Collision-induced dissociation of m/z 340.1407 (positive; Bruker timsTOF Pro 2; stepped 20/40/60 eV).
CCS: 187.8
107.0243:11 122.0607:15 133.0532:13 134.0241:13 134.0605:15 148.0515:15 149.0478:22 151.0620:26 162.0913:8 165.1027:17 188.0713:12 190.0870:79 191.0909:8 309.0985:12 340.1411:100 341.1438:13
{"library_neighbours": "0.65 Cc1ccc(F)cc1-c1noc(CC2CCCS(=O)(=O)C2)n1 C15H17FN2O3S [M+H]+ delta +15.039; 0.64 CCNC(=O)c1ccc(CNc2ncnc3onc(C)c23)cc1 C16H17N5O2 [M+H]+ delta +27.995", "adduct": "[M+H]+", "candidate_formulas": "C17H17N5O3 (+0.8 ppm), C14H18FN5O4 (-2.5 ppm), C13H23ClFN3O4 (-7.9 ppm), C15H24F3NS2 (+9.4 ppm); 49 CHNOPSFCl formulas within 10 ppm", "formula": "C17H17N5O3", "fragments": "190.0870 C11H12NO2+; 165.1027 C9H13N2O+; 151.0620 C6H7N4O+; 149.0478 C6H5N4O+; 122.0607 C7H8NO+", "smiles": "COc1ccc(N2CC(Nc3ncnc4onc(C)c34)CC2=O)cc1"}
